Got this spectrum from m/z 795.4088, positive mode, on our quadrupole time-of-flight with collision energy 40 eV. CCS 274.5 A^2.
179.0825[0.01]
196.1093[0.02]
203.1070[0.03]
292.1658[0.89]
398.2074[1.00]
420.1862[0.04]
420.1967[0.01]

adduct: [2M+H]+
neutral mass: 397.2002
formula: C22H27N3O4
smiles: CC1Cc2c(C(=O)N3Cc4ccccc4OC4(CCOCC4)C3)n[nH]c2C(C)O1
